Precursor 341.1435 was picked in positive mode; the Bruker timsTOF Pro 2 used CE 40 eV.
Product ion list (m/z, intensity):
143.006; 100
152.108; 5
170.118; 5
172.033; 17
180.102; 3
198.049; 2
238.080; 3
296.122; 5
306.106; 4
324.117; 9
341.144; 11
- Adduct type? [M+H]+
- Proposed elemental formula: C17H22ClFN2O2
- Compound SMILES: NC(=O)C1CCOC1C1CCN(Cc2cccc(Cl)c2F)CC1
